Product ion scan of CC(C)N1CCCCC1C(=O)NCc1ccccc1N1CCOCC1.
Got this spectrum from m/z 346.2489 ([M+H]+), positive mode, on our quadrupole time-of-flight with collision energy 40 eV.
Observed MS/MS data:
84.082   16 "C5H10N+" | 126.129   100 "C8H16N+" | 146.097   5 "C10H12N+" | 148.113   5 "C10H14N+" | 176.108   25 "C11H14NO+"
